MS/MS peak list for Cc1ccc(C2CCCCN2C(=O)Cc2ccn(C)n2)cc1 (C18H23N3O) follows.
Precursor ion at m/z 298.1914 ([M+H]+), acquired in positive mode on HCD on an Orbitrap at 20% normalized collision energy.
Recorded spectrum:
[95.0604]=9 C5H7N2+
[105.0699]=4 C8H9+
[123.0553]=28 C6H7N2O+
[140.0819]=10 C6H10N3O+
[152.0818]=2 C7H10N3O+
[159.1168]=19 C12H15+
[176.1435]=100 C12H18N+
[280.1812]=5 C18H22N3+
[298.1916]=66 C18H24N3O+
